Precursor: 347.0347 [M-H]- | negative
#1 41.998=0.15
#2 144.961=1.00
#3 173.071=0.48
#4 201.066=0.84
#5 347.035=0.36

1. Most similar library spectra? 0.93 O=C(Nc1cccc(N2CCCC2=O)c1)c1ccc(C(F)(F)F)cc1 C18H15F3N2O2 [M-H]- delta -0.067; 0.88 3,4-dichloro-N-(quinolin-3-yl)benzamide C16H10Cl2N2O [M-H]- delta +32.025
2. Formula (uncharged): C17H14Cl2N2O2
3. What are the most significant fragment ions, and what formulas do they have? 201.066 C11H9N2O2-, 173.071 C10H9N2O-, 144.961 C6H3Cl2-, 41.998 CNO-
4. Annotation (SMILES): O=C(Nc1ccc(N2CCCC2=O)cc1)c1ccc(Cl)c(Cl)c1
5. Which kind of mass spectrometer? Orbitrap ID-X
6. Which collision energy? 45% (normalized)
